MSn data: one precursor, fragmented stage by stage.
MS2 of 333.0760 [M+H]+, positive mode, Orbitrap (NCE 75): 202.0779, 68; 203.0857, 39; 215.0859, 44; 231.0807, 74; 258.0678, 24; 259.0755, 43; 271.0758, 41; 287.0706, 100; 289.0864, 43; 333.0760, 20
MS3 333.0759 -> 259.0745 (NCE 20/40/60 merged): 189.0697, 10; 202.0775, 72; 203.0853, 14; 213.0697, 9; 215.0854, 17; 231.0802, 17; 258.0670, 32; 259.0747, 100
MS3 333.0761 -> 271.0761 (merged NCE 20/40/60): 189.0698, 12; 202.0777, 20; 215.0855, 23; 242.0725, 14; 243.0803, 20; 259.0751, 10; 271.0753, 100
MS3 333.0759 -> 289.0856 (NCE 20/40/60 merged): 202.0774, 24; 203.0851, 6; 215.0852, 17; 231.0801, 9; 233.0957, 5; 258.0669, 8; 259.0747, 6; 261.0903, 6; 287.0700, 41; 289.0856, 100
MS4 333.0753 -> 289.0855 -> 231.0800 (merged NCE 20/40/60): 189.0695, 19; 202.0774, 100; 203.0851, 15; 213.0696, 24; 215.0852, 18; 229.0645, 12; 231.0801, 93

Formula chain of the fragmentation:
C20H13O5+ -(C2H2O3)-> C18H11O2+
C20H13O5+ -(CH2O3)-> C19H11O2+
C20H13O5+ -(CO2)-> C19H13O3+ -(C2H2O2)-> C17H11O+
formula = C20H12O5
name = fluorescein
smiles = O=C1OC2(c3ccc(O)cc3Oc3cc(O)ccc32)c2ccccc21
